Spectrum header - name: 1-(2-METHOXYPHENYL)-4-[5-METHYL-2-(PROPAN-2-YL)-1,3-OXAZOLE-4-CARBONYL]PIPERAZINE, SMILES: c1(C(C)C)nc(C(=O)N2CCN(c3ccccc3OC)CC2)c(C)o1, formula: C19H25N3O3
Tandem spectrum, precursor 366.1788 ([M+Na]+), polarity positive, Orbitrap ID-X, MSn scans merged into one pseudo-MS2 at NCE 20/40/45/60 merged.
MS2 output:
strong, above 30% of base peak | 366.178
medium, 5-30% | 65.038 91.054 191.117
weak, below 5% | 119.085 136.076 148.111 177.102
